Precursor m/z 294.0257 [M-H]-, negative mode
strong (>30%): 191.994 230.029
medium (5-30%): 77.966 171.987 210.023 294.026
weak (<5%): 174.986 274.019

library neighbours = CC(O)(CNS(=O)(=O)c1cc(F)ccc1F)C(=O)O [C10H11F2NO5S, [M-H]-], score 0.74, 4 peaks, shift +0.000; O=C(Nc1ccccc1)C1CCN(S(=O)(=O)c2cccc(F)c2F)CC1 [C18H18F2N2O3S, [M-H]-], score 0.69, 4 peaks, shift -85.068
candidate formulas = C8H14ClN5OS2 (+0.5 ppm), C10H11F2NO5S (+1.3 ppm), C8H14ClF3NO3P (-7.5 ppm), C7H13Cl2F2N3O3 (+9.4 ppm), C14H11F2NS2 (+9.8 ppm); 55 CHNOPSFCl formulas within 10 ppm
formula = C10H11F2NO5S
precursor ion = C10H10F2NO5S-
fragments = 230.029 C9H9FNO3S-, 191.994 C6H4F2NO2S-, 171.987 C6H3FNO2S-
smiles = CC(O)(CNS(=O)(=O)c1c(F)cccc1F)C(=O)O
name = 3-(2,6-difluorobenzenesulfonamido)-2-hydroxy-2-methylpropanoic acid
instrument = Bruker timsTOF Pro 2
collision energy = 20 eV
ccs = 155.7
